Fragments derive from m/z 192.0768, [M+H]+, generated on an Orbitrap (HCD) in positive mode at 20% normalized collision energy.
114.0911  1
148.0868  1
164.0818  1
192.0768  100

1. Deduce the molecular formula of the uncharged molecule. C9H9N3O2
2. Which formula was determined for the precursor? C9H10N3O2+
3. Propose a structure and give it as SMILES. c1c(C(=O)O)cnc2c1c(C)nn2C
